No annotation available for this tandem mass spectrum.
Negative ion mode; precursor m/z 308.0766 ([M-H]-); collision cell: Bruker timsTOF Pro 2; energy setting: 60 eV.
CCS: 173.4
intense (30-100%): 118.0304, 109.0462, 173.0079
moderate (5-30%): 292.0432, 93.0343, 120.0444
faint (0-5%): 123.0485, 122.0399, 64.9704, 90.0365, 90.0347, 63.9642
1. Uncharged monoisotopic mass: 309.0835
2. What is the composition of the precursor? C15H15FNO3S-
3. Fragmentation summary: 292.0432 C14H11FNO3S-, 173.0079 C7H6FO2S-, 120.0444 C7H6NO-, 109.0462 C7H6F-, 93.0343 C6H5O-, 64.9704 HO2S-
4. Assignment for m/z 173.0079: C7H6FO2S-
5. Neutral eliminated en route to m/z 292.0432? CH4
6. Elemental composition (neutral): C15H16FNO3S
7. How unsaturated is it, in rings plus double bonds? 8
8. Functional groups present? methoxy, sulfonamide, benzene ring, aryl fluoride
9. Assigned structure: COc1ccc(CNS(=O)(=O)c2ccc(F)c(C)c2)cc1
